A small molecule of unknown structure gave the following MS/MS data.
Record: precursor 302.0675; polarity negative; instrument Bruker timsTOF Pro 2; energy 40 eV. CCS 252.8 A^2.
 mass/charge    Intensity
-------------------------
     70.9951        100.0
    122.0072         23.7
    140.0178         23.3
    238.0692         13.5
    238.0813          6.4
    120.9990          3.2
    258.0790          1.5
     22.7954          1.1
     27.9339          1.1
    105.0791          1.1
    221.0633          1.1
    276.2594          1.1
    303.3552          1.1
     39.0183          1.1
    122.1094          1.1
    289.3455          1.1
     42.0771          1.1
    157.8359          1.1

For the [M-H]- case the neutral comes to 302.0675 + 1.0073 = 303.0748 Da.
A 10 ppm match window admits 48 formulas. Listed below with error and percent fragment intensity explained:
C13H15F2NO3S +2.3 ppm, 95%
C9H14F4N3O2P -4.0 ppm, 95%
C13H18FNO2S2 -5.0 ppm, 95%
C16H14FNO2S +6.1 ppm, 94%
Although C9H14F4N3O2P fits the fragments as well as C13H15F2NO3S does, the formula is C13H15F2NO3S (+2.3 ppm, RDBE 6).
Taking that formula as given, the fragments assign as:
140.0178 C6H6NOS-, loss of C7H8F2O2
122.0072 C6H4NS-, loss of C7H10F2O3
120.9990 C6H3NS-, loss of C7H11F2O3
Observed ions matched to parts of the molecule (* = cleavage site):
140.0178 *NC(=O)c1cc(C)c(*)s1
Top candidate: 5-[(1,1-difluoro-2-methylpent-4-en-2-yl)carbamoyl]-3-methylthiophene-2-carboxylic acid, C13H15F2NO3S, SMILES C=CCC(C)(NC(=O)c1cc(C)c(C(=O)O)s1)C(F)F
Remember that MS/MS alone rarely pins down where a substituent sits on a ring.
